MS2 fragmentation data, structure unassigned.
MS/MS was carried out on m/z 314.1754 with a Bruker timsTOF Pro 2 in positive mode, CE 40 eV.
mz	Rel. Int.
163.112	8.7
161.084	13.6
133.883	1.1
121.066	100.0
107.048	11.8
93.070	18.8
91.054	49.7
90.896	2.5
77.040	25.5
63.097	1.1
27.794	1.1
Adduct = [M+H]+
Formula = C19H23NO3
Name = 2-phenoxy-N-({4-[(propan-2-yloxy)methyl]phenyl}methyl)acetamide
Smiles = CC(C)OCc1ccc(CNC(=O)COc2ccccc2)cc1
